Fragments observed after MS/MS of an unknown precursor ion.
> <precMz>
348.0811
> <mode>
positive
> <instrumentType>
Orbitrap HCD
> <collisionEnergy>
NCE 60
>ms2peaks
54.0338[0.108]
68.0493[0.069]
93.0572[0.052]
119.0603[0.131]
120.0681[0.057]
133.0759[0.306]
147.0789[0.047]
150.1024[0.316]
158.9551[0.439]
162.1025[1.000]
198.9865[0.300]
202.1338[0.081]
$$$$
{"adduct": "[M+H]+", "formula": "C15H18BrN5", "groups": "aniline nitrogen; pyrazole; pyrimidine; aryl bromide", "smiles": "Cc1cc(N2CC(Cn3cc(Br)cn3)C2)nc(C2CC2)n1"}
